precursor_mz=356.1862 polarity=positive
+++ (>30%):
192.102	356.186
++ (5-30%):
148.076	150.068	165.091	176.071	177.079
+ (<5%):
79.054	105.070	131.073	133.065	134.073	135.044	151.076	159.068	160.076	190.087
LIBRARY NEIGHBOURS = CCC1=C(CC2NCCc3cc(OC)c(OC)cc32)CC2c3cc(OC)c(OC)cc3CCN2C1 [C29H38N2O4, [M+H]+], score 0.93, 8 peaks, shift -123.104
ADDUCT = [M+H]+
NEUTRAL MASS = 355.1784
CANDIDATE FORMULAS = C14H25N7O2S (-0.3 ppm), C21H25NO4 (+1.6 ppm), C11H23F2N7O4 (+2.7 ppm), C11H26FN7O3S (-3.6 ppm), C19H30FNS2 (-4.1 ppm); 20 CHNOPSFCl formulas within 5 ppm
FORMULA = C21H25NO4
SMILES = COc1cc2c(cc1OC)C1Cc3ccc(OC)c(OC)c3CN1CC2
NAME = Rotundine
INSTRUMENT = Orbitrap ID-X
COLLISION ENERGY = NCE 20/45/60 merged
